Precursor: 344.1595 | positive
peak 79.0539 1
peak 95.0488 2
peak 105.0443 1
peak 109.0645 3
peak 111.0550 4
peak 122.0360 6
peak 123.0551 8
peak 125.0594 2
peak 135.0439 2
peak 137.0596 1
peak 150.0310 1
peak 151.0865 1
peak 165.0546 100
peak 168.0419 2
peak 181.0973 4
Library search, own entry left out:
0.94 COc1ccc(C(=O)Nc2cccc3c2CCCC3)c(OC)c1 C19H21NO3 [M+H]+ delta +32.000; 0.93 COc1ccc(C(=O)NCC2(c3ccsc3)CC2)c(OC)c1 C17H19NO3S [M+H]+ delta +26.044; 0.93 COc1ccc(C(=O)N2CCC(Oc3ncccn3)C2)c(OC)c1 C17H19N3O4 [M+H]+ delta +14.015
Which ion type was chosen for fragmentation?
[M+H]+
Top-ranked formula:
C18H21N3O4
What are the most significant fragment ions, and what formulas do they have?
165.0546 C9H9O3+; 123.0551 C6H7N2O+; 111.0550 C5H7N2O+; 109.0645 C7H9O+
Identify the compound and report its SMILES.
COc1ccc(C(=O)N2CC(Cn3nc(C)ccc3=O)C2)c(OC)c1
Which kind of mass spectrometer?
Orbitrap ID-X
Which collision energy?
NCE 60%
